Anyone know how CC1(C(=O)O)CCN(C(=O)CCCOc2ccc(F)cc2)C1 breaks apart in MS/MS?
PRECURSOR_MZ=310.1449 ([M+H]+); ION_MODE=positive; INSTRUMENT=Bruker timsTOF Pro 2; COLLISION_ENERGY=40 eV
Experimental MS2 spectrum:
84.082 / 39 | 85.066 / 2 |
110.061 / 4 | 112.076 / 12 |
125.041 / 2 | 128.071 / 25 |
130.087 / 11 | 156.066 / 3 |
198.113 / 100
